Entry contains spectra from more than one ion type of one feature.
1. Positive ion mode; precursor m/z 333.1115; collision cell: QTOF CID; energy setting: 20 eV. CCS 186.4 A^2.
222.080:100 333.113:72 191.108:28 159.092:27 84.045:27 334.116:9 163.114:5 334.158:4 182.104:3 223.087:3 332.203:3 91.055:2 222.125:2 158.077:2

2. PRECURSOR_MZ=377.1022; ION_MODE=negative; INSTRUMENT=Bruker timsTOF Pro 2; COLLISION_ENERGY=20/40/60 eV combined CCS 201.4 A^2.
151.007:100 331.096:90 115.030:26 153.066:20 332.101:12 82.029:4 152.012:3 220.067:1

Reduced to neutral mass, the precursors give 332.1042 from 333.1115 as [M+H]+; 332.1040 from 377.1022 as [M+HCOO]-.
{"formula": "C16H17ClN4O2", "fragments": "from the [M+H]+ precursor, 222.080 C11H13ClN3+, 159.092 C10H11N2+, 84.045 C4H6NO+", "smiles": "N#Cc1ccc(N2CCN(C(=O)C3CCC(=O)N3)CC2)c(Cl)c1"}
